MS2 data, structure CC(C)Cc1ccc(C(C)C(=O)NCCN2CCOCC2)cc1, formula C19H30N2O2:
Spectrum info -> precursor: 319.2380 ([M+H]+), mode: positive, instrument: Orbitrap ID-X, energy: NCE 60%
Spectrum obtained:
mz,intensity
161.1324,100
232.1698,47
119.0854,22
105.0697,20
72.0443,14
57.0698,10
165.1134,10
114.0912,8
44.0495,6
91.0542,5
122.0713,4
